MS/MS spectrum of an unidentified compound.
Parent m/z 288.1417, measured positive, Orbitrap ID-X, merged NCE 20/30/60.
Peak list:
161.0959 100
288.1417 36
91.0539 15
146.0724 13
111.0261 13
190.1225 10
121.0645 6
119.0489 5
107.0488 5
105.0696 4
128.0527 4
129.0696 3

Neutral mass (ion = [M+H]+): 288.1417 - 1.0073 = 287.1344 Da.
At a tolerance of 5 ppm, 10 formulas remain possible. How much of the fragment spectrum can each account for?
C17H21NOS +0.1 ppm, 100%
C14H22FNO2S -3.8 ppm, 99%
C14H19F2NO3 +3.9 ppm, 89%
Fragment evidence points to C17H21NOS; deviation +0.1 ppm, 8 rings plus double bonds.
Interpreting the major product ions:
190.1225 C12H16NO+, loss of C5H6S
161.0959 C11H13O+, loss of C6H9NS
146.0724 C10H10O+, loss of C7H12NS
121.0645 C8H9O+, loss of C9H13NS
119.0489 C8H7O+, loss of C9H15NS
111.0261 C6H7S+, loss of C11H15NO
91.0539 C7H7+, loss of C10H15NOS; benzyl/tropylium
Each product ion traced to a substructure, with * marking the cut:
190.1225 *CNC1CCc2c(cccc2OC)C1
161.0959 *C1CCc2c(cccc2OC)C1
146.0724 *Oc1cccc2c1CCC(*)C2
111.0261 *CCc1cccs1
Which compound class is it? Benzenoids / Tetralins
Our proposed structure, COc1cccc2c1CCC(NCCc1cccs1)C2, matches the formula C17H21NOS.
